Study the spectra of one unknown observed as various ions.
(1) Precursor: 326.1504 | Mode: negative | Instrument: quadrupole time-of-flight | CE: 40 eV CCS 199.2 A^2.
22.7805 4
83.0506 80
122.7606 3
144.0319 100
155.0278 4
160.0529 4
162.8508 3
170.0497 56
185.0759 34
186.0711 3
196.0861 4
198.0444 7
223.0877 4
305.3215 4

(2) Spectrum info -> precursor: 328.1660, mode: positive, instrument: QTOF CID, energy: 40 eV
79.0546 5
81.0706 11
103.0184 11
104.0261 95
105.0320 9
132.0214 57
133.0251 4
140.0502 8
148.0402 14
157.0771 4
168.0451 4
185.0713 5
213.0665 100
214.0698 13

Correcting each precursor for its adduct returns 327.1577 from 326.1504 as [M-H]-, 327.1587 from 328.1660 as [M+H]+.
formula	C18H21N3O3
fragments	from the [M-H]- precursor, 198.0444 C11H6N2O2-; 170.0497 C10H6N2O-; 160.0529 C8H6N3O-; 155.0278 C9H3N2O-; 83.0506 C5H7O-
smiles	O=C(NCC1(CO)CCC1)c1ccc(-c2nc(C3CC3)no2)cc1
